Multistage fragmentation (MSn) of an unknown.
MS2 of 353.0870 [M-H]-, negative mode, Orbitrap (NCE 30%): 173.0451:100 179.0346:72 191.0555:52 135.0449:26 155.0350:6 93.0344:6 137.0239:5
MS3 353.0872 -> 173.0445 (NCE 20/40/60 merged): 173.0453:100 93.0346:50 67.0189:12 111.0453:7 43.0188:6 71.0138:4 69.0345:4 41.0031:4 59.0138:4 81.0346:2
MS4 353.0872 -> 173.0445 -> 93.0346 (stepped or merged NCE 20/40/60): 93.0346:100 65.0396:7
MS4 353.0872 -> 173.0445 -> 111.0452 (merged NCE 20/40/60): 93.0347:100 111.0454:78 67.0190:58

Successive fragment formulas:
C16H17O9- -(C9H8O4)-> C7H9O5- -(CH4O4)-> C6H5O-
C16H17O9- -(C9H8O4)-> C7H9O5- -(CH2O3)-> C6H7O2-
1. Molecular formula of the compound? C16H18O9
2. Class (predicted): Alcohols and polyols
3. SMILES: O=C(C=Cc1ccc(O)c(O)c1)OC1C(O)CC(O)(C(=O)O)CC1O
4. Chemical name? Cryptochlorogenic acid
5. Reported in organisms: Prunus domestica, Morus alba, Cynara cardunculus and others
